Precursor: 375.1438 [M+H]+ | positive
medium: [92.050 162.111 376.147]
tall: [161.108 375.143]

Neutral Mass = 374.1354
Formula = C19H17F3N4O
Name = N-[(pyridin-3-yl)methyl]-N-({3-[4-(trifluoromethyl)phenyl]-1,2,4-oxadiazol-5-yl}methyl)cyclopropanamine
Smiles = FC(F)(F)c1ccc(-c2noc(CN(Cc3cccnc3)C3CC3)n2)cc1
Instrument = Bruker timsTOF Pro 2
Collision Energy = 20 eV
Ccs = 185.2
